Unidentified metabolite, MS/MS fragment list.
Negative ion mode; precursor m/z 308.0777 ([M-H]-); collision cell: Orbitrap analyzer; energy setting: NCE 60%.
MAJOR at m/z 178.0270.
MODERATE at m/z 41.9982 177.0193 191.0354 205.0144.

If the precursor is [M-H]-, then M = 308.0777 + 1.0073 = 309.0850 Da.
Mass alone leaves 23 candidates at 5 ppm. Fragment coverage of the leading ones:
C14H15NO7 +0.4 ppm, 100%
C12H17F2NO4S +1.1 ppm, 95%
C9H16ClN5O5 +3.2 ppm, 90%
C7H18ClF2N5O2S +3.9 ppm, 90%
Chosen: C14H15NO7. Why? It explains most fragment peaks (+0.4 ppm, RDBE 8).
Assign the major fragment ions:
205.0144 C10H5O5-, loss of C4H9NO2
191.0354 C10H7O4-, loss of C4H7NO3
178.0270 C9H6O4-, loss of C5H8NO3
177.0193 C9H5O4-, loss of C5H9NO3
41.9982 CNO-, loss of C13H14O6
Fragment-to-structure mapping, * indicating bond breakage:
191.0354 *c1oc2cc(C)c(O)c(*)c2c(=O)c1O
Hence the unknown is COc1c(O)c(C)cc2oc(NC(C)C(=O)O)c(O)c(=O)c12, corresponding to C14H15NO7.
Which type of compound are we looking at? 1-benzopyrans
